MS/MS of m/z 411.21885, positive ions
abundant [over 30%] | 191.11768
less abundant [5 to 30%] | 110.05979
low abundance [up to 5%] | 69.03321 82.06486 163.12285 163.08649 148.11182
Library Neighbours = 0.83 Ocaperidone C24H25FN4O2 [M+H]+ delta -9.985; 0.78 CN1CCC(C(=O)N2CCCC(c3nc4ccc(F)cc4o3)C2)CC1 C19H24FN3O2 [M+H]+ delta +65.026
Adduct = [M+H]+
Candidate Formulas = C16H35N4O4PS (-0.2 ppm), C23H27FN4O2 (-0.6 ppm), C20H36F2O2S2 (-2.2 ppm), C22H34O5S (-2.7 ppm), C21H32FN2O3P (-4.6 ppm); 40 CHNOPSFCl formulas within 5 ppm
Formula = C23H27FN4O2
Groups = tertiary amine; benzene ring; piperidine; pyrimidine; aryl fluoride
Smiles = Cc1nc2n(c(=O)c1CCN1CCC(c3noc4cc(F)ccc34)CC1)CCCC2
Name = risperidone
Instrument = Orbitrap ID-X
Collision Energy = NCE 60
